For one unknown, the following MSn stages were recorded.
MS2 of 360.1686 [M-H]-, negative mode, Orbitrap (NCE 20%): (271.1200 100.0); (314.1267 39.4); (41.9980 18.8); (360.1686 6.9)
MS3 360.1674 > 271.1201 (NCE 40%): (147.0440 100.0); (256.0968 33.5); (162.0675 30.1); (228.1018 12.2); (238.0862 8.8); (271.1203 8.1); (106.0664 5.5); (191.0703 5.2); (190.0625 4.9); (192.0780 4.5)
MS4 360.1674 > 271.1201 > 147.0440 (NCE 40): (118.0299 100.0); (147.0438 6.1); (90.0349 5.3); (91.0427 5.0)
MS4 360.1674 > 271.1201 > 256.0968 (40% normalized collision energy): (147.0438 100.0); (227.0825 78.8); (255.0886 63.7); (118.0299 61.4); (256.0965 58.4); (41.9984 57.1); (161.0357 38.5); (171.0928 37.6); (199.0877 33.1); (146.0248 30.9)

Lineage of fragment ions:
C17H22N5O4- -(C3H7NO2)-> C14H15N4O2- -(C7H10NO)-> C7H5N3O-
C17H22N5O4- -(C3H7NO2)-> C14H15N4O2- -(CH3)-> C13H12N4O2-
Question: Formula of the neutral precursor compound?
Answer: C17H23N5O4
Question: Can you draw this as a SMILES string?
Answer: CCOC(=O)NC1CCN(C(=O)c2cc(C)nc3c2c(=O)[nH]n3C)CC1
